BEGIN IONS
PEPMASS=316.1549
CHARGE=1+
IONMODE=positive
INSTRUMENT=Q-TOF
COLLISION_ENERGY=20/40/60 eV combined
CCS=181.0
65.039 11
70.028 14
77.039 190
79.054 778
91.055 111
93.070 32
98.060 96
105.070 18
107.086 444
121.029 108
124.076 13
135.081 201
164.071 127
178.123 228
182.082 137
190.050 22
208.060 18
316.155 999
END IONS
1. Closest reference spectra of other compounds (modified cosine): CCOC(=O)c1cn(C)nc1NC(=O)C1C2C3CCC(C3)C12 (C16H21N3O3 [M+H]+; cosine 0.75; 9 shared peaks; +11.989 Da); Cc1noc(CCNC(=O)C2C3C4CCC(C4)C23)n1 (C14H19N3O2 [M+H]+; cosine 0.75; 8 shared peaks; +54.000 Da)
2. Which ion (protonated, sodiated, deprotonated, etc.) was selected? [M+H]+
3. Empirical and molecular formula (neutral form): C18H21NO4
4. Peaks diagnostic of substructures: 77.039 = phenyl
5. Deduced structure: O=C(O)c1ccc(OCCNC(=O)C2CC3CC2C2CC32)cc1
